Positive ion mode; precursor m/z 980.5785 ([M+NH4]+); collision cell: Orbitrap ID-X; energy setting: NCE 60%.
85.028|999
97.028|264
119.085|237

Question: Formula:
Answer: C48H82O19
Question: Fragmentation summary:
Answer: 119.085 C9H11+, 97.028 C5H5O2+, 85.028 C4H5O2+
Question: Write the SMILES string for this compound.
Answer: CC(CCC(OC1OC(COC2OC(CO)C(O)C(O)C2O)C(O)C(O)C1OC1OC(CO)C(O)C(O)C1O)C(C)(C)O)C1CCC2(C)C3CC=C4C(CCC(O)C4(C)C)C3(C)C(O)CC12C
Question: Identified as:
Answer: Mogroside III A1
